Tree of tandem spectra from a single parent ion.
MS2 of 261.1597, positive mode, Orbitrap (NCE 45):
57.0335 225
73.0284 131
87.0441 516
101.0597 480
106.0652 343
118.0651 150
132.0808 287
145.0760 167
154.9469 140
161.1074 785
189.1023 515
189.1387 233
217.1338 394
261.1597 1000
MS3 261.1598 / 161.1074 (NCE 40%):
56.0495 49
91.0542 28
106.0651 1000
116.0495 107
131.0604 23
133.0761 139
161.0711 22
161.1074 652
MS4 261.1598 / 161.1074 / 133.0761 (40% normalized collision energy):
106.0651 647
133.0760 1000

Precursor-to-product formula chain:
C15H21N2O2+, minus C5H8O2 gives C10H13N2+, minus C2H4 gives C8H9N2+
ADDUCT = [M+H-H2O]+
FORMULA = C15H22N2O3
SMILES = CCNCc1ccccc1NC(=O)C1OCCOC1C
NAME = rac-(2R,3R)-N-{2-[(ethylamino)methyl]phenyl}-3-methyl-1,4-dioxane-2-carboxamide
